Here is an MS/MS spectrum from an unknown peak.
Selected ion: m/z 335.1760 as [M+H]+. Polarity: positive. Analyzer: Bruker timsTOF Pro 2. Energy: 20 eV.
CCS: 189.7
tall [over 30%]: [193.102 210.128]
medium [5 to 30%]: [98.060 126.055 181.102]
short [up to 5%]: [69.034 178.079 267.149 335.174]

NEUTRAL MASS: 334.1681
FRAGMENTS: 267.149 C17H19N2O+, 210.128 C15H16N+, 193.102 C15H13+, 181.102 C14H13+, 126.055 C6H8NO2+, 98.060 C5H8NO+
FORMULA: C21H22N2O2
RDBE: 12
GROUPS: amide, benzene ring
SMILES: O=C(NCC(=O)N1CC=C(c2cccc3ccccc23)CC1)C1CC1
NAME: N-{2-[4-(naphthalen-1-yl)-1,2,3,6-tetrahydropyridin-1-yl]-2-oxoethyl}cyclopropanecarboxamide
